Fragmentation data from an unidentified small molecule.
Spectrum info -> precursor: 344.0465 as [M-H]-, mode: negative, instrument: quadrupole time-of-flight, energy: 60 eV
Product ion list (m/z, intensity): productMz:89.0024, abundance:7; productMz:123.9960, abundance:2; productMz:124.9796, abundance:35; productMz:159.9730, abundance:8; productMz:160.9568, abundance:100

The [M-H]- assignment implies a neutral mass of 344.0465 + 1.0073 = 345.0538 Da.
Accurate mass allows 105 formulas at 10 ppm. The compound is C15H17Cl2NO4 (+0.9 ppm, 7 rings plus double bonds).
Fragment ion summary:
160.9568 C6H3Cl2O-, loss of C9H13NO3
124.9796 C6H2ClO-, loss of C9H14ClNO3
89.0024 C6HO-, loss of C9H15Cl2NO3
For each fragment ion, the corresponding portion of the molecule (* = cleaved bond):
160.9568 *Oc1ccc(Cl)cc1Cl
Annotated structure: (1RS,2SR)-2-[(2S)-2-(2,4-dichlorophenoxy)propanamido]cyclopentane-1-carboxylic acid (C15H17Cl2NO4), CC(Oc1ccc(Cl)cc1Cl)C(=O)NC1CCCC1C(=O)O
